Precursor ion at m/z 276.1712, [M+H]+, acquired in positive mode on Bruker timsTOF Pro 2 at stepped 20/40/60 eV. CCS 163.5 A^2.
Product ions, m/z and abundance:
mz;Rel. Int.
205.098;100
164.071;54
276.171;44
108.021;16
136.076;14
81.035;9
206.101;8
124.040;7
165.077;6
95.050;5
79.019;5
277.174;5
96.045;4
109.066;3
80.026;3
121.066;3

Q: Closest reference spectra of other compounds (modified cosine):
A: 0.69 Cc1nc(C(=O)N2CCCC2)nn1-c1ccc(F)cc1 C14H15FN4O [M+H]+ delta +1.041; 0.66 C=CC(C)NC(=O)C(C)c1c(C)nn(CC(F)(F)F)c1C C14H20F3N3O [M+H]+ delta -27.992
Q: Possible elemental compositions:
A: C8H21N9S (-0.5 ppm), C15H21N3O2 (+2.0 ppm), C12H22FN3O3 (-2.2 ppm), C13H26NO3P (-4.0 ppm), C8H18FN9O (+7.6 ppm); 8 CHNOPSFCl formulas within 10 ppm
Q: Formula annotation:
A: C15H21N3O2
Q: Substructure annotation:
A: amide, tertiary amine, nitrile, pyrrolidine, furan
Q: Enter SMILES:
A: C(#N)CC(CC)NC(=O)c1ccc(CN2CCCC2)o1
Q: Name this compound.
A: N-(1-cyanobutan-2-yl)-5-[(pyrrolidin-1-yl)methyl]furan-2-carboxamide
